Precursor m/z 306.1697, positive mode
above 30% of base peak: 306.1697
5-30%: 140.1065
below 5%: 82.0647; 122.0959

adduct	[M+H]+
candidate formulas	C15H25F2NOS (-0.2 ppm), C17H23NO4 (-0.9 ppm), C10H23N7O2S (-3.2 ppm), C12H23F4NO3 (+3.3 ppm), C10H20F5N5 (-4.8 ppm); 11 CHNOPSFCl formulas within 5 ppm
formula	C17H23NO4
fragments	140.1065 C8H14NO+
class	Tropane alkaloids
np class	Alkaloids > Ornithine alkaloids
name	anisodamine
smiles	CN1C2CC(OC(=O)C(CO)c3ccccc3)CC1C(O)C2
main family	Solanaceae
instrument	Orbitrap ID-X
collision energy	NCE 20
